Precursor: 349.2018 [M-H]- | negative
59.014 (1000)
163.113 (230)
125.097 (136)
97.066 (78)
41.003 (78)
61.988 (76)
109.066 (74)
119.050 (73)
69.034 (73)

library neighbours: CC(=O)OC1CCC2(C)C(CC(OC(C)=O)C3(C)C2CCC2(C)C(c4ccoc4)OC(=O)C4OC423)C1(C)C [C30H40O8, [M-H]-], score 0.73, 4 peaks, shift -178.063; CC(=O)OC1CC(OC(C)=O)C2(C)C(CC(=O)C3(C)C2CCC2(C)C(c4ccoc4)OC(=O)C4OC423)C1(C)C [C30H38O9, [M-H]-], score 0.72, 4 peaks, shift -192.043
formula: C20H30O5
precursor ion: C20H29O5-
class: Fatty Acyls / Eicosanoids
smiles: CCC=CCC1C(=O)C=CC1(CCCCCCCC(=O)O)OC(C)=O
instrument: Orbitrap ID-X
collision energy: NCE 60%
